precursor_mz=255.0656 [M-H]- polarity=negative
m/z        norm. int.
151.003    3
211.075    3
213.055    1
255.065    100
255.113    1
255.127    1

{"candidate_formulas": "C10H12F4O3 (+2.4 ppm), C15H12O4 (-2.7 ppm), C9H21O2PS2 (+3.2 ppm), C7H14ClFN4O3 (-3.8 ppm), C6H11F3N6S (+4.2 ppm); 14 CHNOPSFCl formulas within 5 ppm", "formula": "C15H12O4", "precursor_ion": "C15H11O4-", "np_class": "Shikimates and Phenylpropanoids; Flavonoids", "name": "Pinocembrin chalcone", "smiles": "O=C(C=Cc1ccccc1)c1c(O)cc(O)cc1O", "instrument": "Orbitrap ID-X", "collision_energy": "20% (normalized)"}
